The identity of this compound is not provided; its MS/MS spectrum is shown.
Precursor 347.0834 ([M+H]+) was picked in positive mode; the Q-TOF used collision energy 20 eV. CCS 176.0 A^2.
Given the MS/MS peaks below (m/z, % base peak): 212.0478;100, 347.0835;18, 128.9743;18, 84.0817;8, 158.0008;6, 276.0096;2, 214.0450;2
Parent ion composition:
C14H20ClN2O4S+
What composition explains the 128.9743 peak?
C5H2ClO2+
Anyone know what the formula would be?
C14H19ClN2O4S
Hydrogen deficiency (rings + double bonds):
6
functional_groups:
amide; sulfonamide; piperidine; pyrrolidine; furan; aryl chloride
Q: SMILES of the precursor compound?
O=C(c1ccc(Cl)o1)N1CCC(S(=O)(=O)N2CCCC2)CC1
